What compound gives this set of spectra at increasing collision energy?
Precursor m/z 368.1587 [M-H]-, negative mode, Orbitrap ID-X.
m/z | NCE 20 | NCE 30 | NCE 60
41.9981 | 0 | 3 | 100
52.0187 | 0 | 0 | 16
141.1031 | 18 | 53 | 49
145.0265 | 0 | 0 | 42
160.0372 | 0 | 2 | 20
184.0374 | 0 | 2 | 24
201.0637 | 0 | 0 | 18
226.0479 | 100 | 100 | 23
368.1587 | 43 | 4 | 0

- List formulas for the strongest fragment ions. 201.0637 C9H8F3N2-, 184.0374 C9H5F3N-, 160.0372 C7H5F3N-, 145.0265 C7H4F3-, 141.1031 C7H13N2O-, 52.0187 C3H2N-, 41.9981 CNO-
- From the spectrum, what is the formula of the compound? C18H22F3N3O2
- What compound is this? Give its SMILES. O=C(CCC1CCNC1)NC1CC(=O)N(c2cccc(C(F)(F)F)c2)C1
- Any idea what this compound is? N-{5-oxo-1-[3-(trifluoromethyl)phenyl]pyrrolidin-3-yl}-3-(pyrrolidin-3-yl)propanamide
